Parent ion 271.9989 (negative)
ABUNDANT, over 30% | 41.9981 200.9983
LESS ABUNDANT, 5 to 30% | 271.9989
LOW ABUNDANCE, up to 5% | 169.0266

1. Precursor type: [M-H]-
2. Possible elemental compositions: C8H5ClFN5O3 (-1.2 ppm), C9H3N7O2S (-2.6 ppm), C11H6F3NO2S (-3.5 ppm), C10H4N5O3P (+3.7 ppm), C11H3F4NO3 (+4.7 ppm); 20 CHNOPSFCl formulas within 5 ppm
3. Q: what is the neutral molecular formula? C11H6F3NO2S
4. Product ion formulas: 200.9983 C9H4F3S-, 169.0266 C9H4F3-, 41.9981 CNO-
5. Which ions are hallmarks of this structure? 41.9981 = cyanate
6. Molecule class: Trifluoromethylbenzenes
7. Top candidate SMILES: O=C1NC(=O)C(=Cc2cccc(C(F)(F)F)c2)S1
8. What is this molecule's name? TCS-PIM-1-4a
9. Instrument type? Orbitrap ID-X
10. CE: NCE 30%
